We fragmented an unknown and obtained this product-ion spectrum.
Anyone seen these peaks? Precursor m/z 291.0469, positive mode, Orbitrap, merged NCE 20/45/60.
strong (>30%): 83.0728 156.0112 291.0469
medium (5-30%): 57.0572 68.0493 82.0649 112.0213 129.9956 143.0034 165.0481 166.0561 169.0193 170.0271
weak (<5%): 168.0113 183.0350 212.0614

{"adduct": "[M+H]+", "formula": "C10H14N2O4S2", "smiles": "CS(=O)(=O)N1CCC(c2ncc(C(=O)O)s2)CC1"}
